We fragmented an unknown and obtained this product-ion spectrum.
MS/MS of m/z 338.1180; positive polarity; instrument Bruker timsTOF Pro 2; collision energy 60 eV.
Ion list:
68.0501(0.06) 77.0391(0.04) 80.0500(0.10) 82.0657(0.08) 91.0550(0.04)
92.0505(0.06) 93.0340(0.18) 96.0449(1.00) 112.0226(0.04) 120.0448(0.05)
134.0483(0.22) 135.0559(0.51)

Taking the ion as [M+H]+, the neutral mass is 338.1180 - 1.0073 = 337.1107 Da.
There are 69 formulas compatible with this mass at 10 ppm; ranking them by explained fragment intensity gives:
C12H20FN3O5S -0.1 ppm, 100%
C16H15N7S -0.7 ppm, 100%
C10H14F3N7O3 -0.9 ppm, 100%
C13H24NO5PS -1.7 ppm, 100%
C15H19N3O4S +3.3 ppm, 100%
Both C15H19N3O4S and C16H15N7S annotate the same product ions, yet the formula is C15H19N3O4S (+3.3 ppm, RDBE 8).
Given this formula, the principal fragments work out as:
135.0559 C7H7N2O+, loss of C8H13NO3S
134.0483 C7H6N2O+, loss of C8H14NO3S
112.0226 C5H6NS+, loss of C10H14N2O4
93.0340 C6H5O+, loss of C9H15N3O3S
91.0550 C7H7+, loss of C8H13N3O4S
82.0657 C5H8N+, loss of C10H12N2O4S
77.0391 C6H5+, loss of C9H15N3O4S; phenyl
68.0501 C4H6N+, loss of C11H14N2O4S
With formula C15H19N3O4S, the structure that explains the spectrum is CCOc1ccccc1-c1noc(CC2CNCCS2(=O)=O)n1.
